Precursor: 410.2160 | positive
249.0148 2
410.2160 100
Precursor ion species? [M+H]+
What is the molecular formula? C20H26F3N5O
Can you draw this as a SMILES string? O=C1C(N2CCN(c3nc(C4CC4)nc4c3CCC4)CC2)CCN1CC(F)(F)F
MS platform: Orbitrap ID-X
CE: NCE 20%
